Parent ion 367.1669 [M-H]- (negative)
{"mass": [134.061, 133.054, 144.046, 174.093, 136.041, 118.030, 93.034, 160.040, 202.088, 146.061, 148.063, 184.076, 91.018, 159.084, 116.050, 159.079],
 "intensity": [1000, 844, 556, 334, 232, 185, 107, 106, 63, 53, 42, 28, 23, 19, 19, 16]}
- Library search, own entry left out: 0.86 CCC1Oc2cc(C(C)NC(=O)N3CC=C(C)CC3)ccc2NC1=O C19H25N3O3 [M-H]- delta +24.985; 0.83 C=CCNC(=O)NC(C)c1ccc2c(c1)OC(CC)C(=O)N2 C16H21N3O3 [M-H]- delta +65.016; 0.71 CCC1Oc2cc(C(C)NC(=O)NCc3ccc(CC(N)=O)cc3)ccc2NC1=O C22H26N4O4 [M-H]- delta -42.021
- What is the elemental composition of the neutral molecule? C21H24N2O4
- Rings/DBs: 11
- Any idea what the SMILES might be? C(=O)(NC(C)c1ccc2c(c1)OC(CC)C(=O)N2)c1ccccc1OCC
- Molecule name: 2-ethoxy-N-[1-(2-ethyl-3-oxo-3,4-dihydro-2H-1,4-benzoxazin-7-yl)ethyl]benzamide
- Which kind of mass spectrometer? Bruker timsTOF Pro 2
- CE: 60 eV
- Collision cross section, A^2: 193.4
